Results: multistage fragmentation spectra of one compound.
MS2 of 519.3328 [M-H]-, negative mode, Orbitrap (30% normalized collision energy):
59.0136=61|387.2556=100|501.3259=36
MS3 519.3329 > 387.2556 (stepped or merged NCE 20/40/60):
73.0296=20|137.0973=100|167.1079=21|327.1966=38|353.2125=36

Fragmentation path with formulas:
C30H47O7- -(C6H12O3)-> C24H35O4-
Formula	C30H48O7
Np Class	Terpenoids > Triterpenoids
Name	Cucurbitacin IIb
Smiles	CC(C)(O)CCC(=O)C(C)(O)C1C(O)CC2(C)C3CC=C4C(CC(O)C(O)C4(C)C)C3(C)C(=O)CC12C
